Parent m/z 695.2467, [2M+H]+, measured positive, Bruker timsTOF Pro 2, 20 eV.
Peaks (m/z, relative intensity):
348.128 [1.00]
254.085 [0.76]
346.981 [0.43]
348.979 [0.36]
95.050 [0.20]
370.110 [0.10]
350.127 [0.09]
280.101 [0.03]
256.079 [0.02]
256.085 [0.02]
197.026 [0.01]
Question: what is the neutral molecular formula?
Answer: C18H21NO4S
Question: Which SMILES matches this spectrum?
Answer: Cc1ccc(S(C)(=O)=O)cc1C(=O)N(C1CC1)C(C)c1ccco1
